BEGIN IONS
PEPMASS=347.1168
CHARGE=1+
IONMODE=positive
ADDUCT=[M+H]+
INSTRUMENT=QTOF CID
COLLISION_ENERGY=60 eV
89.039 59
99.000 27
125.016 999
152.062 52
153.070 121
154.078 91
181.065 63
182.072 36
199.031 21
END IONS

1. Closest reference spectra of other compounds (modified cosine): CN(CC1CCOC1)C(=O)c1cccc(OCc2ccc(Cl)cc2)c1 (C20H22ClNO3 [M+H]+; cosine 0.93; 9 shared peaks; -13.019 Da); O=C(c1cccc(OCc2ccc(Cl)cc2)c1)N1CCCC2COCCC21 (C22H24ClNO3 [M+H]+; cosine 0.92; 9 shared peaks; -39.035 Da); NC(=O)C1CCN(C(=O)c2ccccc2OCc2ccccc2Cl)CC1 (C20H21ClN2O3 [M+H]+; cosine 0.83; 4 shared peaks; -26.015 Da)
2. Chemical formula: C18H19ClN2O3
3. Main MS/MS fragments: 181.065 C13H9O+, 154.078 C12H10+, 153.070 C12H9+, 152.062 C12H8+, 125.016 C7H6Cl+, 89.039 C7H5+
4. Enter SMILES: O=C(NC1CNCC1O)c1cccc(OCc2cccc(Cl)c2)c1
